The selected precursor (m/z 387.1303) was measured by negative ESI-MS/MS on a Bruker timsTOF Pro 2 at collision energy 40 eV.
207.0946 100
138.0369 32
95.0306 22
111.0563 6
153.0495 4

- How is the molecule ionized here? [M-H]-
- Which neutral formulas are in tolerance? C19H21FN4O2S (+1.7 ppm), C8H21ClF4N8O3 (+3.7 ppm), C14H19F3N8S (-7.7 ppm); 129 CHNOPSFCl formulas within 10 ppm
- So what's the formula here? C19H21FN4O2S
- Can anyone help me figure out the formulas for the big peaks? 207.0946 C11H12FN2O-, 138.0369 C7H5FNO-, 95.0306 C6H4F-
- Proposed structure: O=C(Nc1nc2c(s1)CCCC2)N1CCN(C(=O)c2ccc(F)cc2)CC1
- Any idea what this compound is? 4-(4-fluorobenzoyl)-N-(4,5,6,7-tetrahydro-1,3-benzothiazol-2-yl)piperazine-1-carboxamide
